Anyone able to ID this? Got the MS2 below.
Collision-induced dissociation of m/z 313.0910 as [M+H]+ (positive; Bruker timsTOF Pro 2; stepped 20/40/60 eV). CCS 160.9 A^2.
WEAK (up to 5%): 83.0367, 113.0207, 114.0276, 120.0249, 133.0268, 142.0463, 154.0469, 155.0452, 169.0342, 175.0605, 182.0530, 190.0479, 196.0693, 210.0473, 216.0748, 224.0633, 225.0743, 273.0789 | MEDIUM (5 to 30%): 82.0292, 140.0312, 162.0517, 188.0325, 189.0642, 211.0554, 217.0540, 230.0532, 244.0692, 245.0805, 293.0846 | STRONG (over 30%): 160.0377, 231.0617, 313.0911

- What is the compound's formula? C13H11F3N4O2
- Which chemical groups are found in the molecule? pyridine; pyrazole; trifluoromethyl
- Assigned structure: Cc1cc(C(F)(F)F)c2c(=O)n(Cc3ccon3)n(C)c2n1
